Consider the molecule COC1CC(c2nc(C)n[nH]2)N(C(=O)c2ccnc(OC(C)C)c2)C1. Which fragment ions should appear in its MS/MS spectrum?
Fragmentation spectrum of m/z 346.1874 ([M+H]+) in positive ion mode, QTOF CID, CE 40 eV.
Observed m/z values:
84.056: 0.04 | 94.029: 0.28 | 108.081: 0.02 | 110.072: 0.05 | 122.024: 1.00 | 134.072: 0.48 | 135.056: 0.02 | 139.051: 0.03 | 149.083: 0.04 | 163.051: 0.08 | 164.072: 0.46 | 189.067: 0.06 | 195.077: 0.15 | 237.124: 0.03
